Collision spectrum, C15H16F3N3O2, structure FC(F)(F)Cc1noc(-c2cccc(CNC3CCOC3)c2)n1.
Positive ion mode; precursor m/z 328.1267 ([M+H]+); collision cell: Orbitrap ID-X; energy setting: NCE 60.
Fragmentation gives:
65.0383 2
66.0461 4
77.0382 4
89.0382 9
90.0461 100
95.0488 7
96.0441 2
104.0491 7
116.0491 7
117.0570 8
118.0410 86
132.0442 3
186.0525 3
241.0586 25
